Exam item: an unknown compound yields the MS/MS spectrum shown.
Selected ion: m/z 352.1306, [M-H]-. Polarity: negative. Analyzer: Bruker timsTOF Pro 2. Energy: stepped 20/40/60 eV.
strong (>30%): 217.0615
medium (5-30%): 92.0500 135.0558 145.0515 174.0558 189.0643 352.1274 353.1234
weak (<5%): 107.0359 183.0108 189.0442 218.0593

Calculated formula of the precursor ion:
C19H18N3O4-
The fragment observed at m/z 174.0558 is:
C10H8NO2-
Which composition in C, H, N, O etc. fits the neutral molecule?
C19H19N3O4
Groups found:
amide; lactam; methoxy; benzene ring
Structure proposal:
COc1cccc(N2CC(C(=O)Nc3ccc(C(N)=O)cc3)CC2=O)c1
